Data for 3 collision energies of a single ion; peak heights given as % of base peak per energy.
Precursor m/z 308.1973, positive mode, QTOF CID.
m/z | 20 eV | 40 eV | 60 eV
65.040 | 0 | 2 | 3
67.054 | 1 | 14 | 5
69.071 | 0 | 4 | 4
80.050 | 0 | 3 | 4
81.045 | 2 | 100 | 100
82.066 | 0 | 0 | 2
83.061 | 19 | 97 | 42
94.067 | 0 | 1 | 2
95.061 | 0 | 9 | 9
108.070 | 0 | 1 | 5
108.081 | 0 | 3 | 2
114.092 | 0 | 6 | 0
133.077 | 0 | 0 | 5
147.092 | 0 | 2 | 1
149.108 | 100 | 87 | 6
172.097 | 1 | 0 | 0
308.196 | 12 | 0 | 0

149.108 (C9H13N2+) is most intense at low collision energy but is overtaken by 81.045 (C4H5N2+) at high collision energy.
1. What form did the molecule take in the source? [M+H]+
2. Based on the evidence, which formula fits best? C16H25N3O3
3. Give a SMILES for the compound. COCC1(C(=O)O)CCCN1Cc1ccnn1C1CCCC1
4. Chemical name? 1-[(1-cyclopentyl-1H-pyrazol-5-yl)methyl]-2-(methoxymethyl)pyrrolidine-2-carboxylic acid
